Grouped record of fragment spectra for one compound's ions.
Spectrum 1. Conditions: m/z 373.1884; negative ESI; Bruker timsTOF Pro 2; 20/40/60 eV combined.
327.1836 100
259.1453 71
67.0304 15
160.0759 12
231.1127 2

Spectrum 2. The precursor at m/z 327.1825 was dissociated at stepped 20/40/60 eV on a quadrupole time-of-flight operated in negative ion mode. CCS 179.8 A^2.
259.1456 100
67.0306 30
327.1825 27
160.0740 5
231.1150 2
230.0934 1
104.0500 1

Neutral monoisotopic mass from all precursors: 328.1902 from 373.1884 as [M+HCOO]-, 328.1898 from 327.1825 as [M-H]-.
FORMULA	C18H24N4O2
FRAGMENTS	from the [M+HCOO]- precursor, 327.1836 C18H23N4O2-; 259.1453 C15H19N2O2-; 160.0759 C10H10NO-; 67.0304 C3H3N2-
SMILES	CCC(C)NC(=O)c1cccc(CNC(=O)CCn2cccn2)c1
